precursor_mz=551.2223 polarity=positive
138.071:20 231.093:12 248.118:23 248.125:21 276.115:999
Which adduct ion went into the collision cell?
[2M+H]+
Empirical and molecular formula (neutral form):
C14H14FN3O2
Any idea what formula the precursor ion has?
C28H29F2N6O4+
What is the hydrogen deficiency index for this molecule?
9
Structure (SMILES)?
Fc1cccc(CC2NC(=O)C(CCC#N)NC2=O)c1
Instrument:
Bruker timsTOF Pro 2
CE:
20 eV
Collision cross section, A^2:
220.9
